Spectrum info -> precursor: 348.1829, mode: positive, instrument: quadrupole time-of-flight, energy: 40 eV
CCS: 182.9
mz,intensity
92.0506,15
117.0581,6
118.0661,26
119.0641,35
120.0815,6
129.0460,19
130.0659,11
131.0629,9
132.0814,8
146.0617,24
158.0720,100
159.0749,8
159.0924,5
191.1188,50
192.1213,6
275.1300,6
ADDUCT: [M+H]+
NEUTRAL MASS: 347.1746
PRECURSOR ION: C20H22N5O+
FORMULA: C20H21N5O
RDBE: 13
GROUPS: lactam; aniline nitrogen; benzene ring; pyridine
SMILES: C1C(=O)N(CC)C(c2cccnc2)C1CNc1cnc2ccccc2n1
